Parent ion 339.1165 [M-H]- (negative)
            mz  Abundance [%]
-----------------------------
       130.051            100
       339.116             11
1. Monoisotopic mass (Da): 340.1235
2. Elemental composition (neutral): C16H18F2N2O4
3. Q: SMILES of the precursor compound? O=C(O)C1CN(C(=O)NC2CC(c3cc(F)cc(F)c3)C2)CCO1
4. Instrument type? Bruker timsTOF Pro 2
5. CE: 20 eV
6. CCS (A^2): 176.6
